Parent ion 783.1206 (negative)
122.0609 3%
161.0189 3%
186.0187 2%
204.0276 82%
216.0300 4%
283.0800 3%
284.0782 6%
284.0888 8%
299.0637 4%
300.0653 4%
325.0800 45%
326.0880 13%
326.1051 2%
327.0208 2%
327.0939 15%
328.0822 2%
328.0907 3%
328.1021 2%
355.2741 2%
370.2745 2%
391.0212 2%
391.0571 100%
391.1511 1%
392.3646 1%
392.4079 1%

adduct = [2M-H]-
neutral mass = 392.0654
formula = C15H15F3N2O5S
fragments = 204.0276 C8H5F3NO2-; 122.0609 C7H8NO-
smiles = NC(=O)C1CCS(=O)(=O)C12CN(C(=O)c1cc(O)cc(C(F)(F)F)c1)C2
instrument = Bruker timsTOF Pro 2
collision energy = stepped 20/40/60 eV
ccs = 272.6
